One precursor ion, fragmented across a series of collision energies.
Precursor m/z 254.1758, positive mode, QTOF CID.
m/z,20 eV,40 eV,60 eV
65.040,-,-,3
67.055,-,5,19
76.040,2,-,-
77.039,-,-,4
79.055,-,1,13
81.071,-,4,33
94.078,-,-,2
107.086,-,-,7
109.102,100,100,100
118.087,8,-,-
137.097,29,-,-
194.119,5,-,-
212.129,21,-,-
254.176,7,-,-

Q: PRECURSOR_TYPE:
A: [M+H]+
Q: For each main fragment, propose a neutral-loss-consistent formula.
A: 212.129 C11H18NO3+, 137.097 C9H13O+, 109.102 C8H13+, 81.071 C6H9+, 79.055 C6H7+, 67.055 C5H7+
Q: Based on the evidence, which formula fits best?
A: C14H23NO3
Q: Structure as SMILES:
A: O=C(CNC(=O)C1CC2CCC1CC2)OC(C)C
Q: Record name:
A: propan-2-yl 2-({bicyclo[2.2.2]octan-2-yl}formamido)acetate
